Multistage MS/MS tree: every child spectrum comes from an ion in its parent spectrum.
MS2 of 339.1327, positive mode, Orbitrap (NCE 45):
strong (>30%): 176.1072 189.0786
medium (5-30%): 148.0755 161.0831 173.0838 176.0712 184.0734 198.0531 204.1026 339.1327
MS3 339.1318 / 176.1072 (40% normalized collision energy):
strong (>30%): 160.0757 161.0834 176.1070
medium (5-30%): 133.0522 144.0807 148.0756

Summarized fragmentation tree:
C17H20N2NaO4+, minus C6H6NNaO3 gives C11H14NO+
Which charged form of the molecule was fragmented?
[M+Na]+
Which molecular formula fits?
C17H20N2O4
Q: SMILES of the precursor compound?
COc1cccc2c1N(C(=O)COCc1cc(C)on1)CCC2
